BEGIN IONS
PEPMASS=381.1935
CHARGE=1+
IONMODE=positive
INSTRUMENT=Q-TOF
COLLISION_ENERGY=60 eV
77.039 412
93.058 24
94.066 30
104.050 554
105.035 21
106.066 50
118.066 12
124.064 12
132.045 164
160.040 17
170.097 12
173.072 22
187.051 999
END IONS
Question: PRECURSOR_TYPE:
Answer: [M+H]+
Question: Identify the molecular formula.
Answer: C21H24N4O3
Question: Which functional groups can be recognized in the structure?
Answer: amide; methoxy; benzene ring; pyridine; pyrazole
Question: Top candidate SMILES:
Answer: COc1ncccc1N(C)C(=O)c1nn(-c2ccccc2)cc1OCC(C)C
